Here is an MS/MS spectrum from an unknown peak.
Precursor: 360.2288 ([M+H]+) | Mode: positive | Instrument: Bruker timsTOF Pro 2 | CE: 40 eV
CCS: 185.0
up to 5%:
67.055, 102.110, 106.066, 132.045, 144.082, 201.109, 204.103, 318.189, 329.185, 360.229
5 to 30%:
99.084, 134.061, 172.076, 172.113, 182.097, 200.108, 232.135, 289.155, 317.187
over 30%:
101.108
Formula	C20H29N3O3
Smiles	N1(C)CCN(C(=O)Cc2cccc(NC(=O)C3(COC)CCC3)c2)CC1
